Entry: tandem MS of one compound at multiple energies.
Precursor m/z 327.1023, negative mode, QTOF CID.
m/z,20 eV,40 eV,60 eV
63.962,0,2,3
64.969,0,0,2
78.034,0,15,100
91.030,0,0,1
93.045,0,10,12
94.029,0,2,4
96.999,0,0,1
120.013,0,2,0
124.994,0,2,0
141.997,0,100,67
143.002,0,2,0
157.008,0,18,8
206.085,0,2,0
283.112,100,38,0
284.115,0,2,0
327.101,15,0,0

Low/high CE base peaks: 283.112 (C13H19N2O3S-) / 78.034 (C5H4N-).
adduct: [M-H]-
formula: C14H20N2O5S
smiles: CCC(NS(=O)(=O)c1ccc(C(=O)O)nc1)C1CCCCO1
